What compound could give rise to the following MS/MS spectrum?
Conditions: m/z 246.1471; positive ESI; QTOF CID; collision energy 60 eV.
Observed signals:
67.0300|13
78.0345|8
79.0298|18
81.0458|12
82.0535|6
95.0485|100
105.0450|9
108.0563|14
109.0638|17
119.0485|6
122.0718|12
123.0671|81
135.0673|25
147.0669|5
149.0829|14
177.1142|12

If [M+H]+ is correct, the neutral compound is 246.1471 - 1.0073 = 245.1398 Da.
Mass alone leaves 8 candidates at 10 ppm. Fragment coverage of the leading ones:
C8H16FN7O -0.9 ppm, 85%
C11H15N7 +3.8 ppm, 97%
C8H19N7S -10.0 ppm, 76%
The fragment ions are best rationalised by C11H15N7 (delta +3.8 ppm, RDBE 8).
Which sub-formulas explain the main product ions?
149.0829 C7H9N4+, loss of C4H7N3
135.0673 C6H7N4+, loss of C5H9N3
123.0671 C5H7N4+, loss of C6H9N3
109.0638 C5H7N3+, loss of C6H9N4
108.0563 C5H6N3+, loss of C6H10N4
95.0485 C4H5N3+, loss of C7H11N4
79.0298 C4H3N2+, loss of C7H13N5
Cleaved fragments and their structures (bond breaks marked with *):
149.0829 *N1CCC(n2ccnn2)CC1
95.0485 *c1cc(N)ncn1
79.0298 *c1cc(*)ncn1
The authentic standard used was 6-[4-(1H-1,2,3-triazol-1-yl)piperidin-1-yl]pyrimidin-4-amine, C11H15N7, SMILES Nc1cc(N2CCC(n3ccnn3)CC2)ncn1.
